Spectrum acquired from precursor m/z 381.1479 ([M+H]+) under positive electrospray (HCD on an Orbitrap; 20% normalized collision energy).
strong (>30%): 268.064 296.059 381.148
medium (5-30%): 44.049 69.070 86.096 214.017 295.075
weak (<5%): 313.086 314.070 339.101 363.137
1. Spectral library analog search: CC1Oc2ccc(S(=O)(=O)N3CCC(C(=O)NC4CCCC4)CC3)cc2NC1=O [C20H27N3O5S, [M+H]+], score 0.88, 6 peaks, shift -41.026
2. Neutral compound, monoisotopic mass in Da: 380.1406
3. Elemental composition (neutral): C18H24N2O5S
4. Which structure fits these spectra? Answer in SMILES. C=CCC(C)NC(=O)C1CCN(S(=O)(=O)c2ccc(C(=O)O)cc2)CC1
